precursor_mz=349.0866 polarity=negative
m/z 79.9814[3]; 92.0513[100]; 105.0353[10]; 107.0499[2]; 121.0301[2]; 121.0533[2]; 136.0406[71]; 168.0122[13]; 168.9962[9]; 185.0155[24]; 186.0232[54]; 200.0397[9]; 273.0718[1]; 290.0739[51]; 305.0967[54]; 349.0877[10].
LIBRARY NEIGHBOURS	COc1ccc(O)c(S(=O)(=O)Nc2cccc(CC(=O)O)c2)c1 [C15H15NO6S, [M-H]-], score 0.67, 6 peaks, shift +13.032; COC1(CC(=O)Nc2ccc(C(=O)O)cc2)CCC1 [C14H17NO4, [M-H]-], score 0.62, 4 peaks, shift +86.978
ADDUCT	[M-H]-
CANDIDATE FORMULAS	C16H18N2O5S (+0.7 ppm), C10H19N6O4PS (+3.6 ppm), C12H11F5N6O (+6.9 ppm); 111 CHNOPSFCl formulas within 10 ppm
FORMULA	C16H18N2O5S
FRAGMENTS	305.0967 C15H17N2O3S-; 136.0406 C7H6NO2-; 92.0513 C6H6N-
SMILES	COc1ccc(C)cc1S(=O)(=O)NCCc1cccc(C(=O)O)n1
NAME	6-[2-(2-methoxy-5-methylbenzenesulfonamido)ethyl]pyridine-2-carboxylic acid
INSTRUMENT	Bruker timsTOF Pro 2
COLLISION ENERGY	20/40/60 eV combined
CCS	179.6
